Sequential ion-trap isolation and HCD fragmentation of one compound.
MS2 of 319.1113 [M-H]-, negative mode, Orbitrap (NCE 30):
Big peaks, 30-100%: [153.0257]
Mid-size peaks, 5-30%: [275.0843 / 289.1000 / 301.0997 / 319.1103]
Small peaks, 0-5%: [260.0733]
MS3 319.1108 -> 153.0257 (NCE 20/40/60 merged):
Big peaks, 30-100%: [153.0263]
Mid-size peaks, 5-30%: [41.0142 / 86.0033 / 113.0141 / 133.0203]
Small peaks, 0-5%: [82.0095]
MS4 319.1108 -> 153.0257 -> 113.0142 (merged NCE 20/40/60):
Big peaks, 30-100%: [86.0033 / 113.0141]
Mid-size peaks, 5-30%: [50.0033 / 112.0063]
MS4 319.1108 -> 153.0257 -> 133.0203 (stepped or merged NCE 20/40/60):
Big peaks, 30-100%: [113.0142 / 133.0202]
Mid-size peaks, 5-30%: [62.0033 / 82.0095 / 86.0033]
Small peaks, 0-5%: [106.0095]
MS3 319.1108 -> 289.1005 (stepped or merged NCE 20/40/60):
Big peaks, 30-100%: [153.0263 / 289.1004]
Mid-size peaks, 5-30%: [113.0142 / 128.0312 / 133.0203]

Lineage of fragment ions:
C14H13F2N6O- -(CH2O)-> C13H11F2N6-
{"formula": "C14H14F2N6O", "smiles": "N(c1ccc(F)c(F)c1)c1nc(NCCO)c2cnn(C)c2n1"}
